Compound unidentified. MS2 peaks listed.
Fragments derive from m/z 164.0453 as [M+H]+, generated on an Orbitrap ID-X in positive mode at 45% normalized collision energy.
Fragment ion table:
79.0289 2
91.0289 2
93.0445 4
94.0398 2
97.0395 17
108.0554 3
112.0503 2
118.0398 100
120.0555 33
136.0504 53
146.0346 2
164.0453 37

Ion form [M+H]+; neutral M computed as 164.0453 - 1.0073 = 163.0380.
Within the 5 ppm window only C7H5N3O2 is returned (error -0.9 ppm, RDBE 7).
Key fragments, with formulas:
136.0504 C6H6N3O+, loss of carbon monoxide (CO)
120.0555 C6H6N3+, loss of carbon dioxide (CO2)
118.0398 C6H4N3+, loss of formic acid (or H2O + CO) (CH2O2)
Fragment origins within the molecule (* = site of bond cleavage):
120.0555 *c1cnc2nccn2c1
118.0398 *c1cnc2nccn2c1
The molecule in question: IMIDAZO[1,2-A]PYRIMIDINE-6-CARBOXYLIC ACID (C7H5N3O2), SMILES O=C(O)c1cnc2nccn2c1.
